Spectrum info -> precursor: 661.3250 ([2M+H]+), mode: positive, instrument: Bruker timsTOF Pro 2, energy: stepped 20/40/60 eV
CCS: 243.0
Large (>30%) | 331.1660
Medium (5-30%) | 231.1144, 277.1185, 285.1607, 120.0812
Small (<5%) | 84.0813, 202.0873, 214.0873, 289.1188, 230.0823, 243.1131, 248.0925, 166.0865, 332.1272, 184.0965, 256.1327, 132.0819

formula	C18H22N2O4
smiles	O=C(NC(Cc1ccccc1)C(=O)O)C1CC(=O)N(CC2CC2)C1
